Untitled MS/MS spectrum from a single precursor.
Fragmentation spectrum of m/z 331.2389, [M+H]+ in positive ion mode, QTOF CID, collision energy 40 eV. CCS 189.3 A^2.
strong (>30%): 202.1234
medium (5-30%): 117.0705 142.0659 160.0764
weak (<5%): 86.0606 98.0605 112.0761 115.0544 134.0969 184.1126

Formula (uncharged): C20H30N2O2
Which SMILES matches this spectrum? CC1CC(NCCCC(=O)N2CCc3ccccc3C2)CC(C)O1
Compound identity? 4-[(2,6-dimethyloxan-4-yl)amino]-1-(1,2,3,4-tetrahydroisoquinolin-2-yl)butan-1-one
